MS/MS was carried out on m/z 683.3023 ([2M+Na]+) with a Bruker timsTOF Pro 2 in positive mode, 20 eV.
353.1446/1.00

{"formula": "C16H21F3N2O2"}
